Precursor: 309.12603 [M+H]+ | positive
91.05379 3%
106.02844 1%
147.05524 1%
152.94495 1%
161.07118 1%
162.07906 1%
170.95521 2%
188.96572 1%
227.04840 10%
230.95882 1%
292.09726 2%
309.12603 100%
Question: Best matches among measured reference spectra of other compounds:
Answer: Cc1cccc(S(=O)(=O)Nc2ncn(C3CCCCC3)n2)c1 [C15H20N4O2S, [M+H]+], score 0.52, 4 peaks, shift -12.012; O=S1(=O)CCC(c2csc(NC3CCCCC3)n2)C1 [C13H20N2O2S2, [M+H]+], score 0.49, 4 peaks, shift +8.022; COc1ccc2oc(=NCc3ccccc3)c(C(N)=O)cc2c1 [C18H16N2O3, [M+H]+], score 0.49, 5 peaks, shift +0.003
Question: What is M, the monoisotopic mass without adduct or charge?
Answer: 308.1195
Question: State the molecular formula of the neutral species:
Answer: C15H20N2O3S
Question: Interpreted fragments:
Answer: 227.04840 C9H11N2O3S+
Question: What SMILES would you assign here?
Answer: O=C(c1cccnc1)N1CC(S(=O)(=O)C2CCCCC2)C1
Question: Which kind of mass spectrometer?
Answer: Orbitrap ID-X
Question: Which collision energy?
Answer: 20% (normalized)
